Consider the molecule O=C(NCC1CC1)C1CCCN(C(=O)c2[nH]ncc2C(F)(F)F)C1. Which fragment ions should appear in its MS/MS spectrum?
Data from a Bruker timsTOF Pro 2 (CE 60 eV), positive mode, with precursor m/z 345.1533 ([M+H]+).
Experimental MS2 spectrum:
small: 69.070; 120.020
medium: 84.081; 87.005; 115.995
large: 112.076; 143.005; 163.012
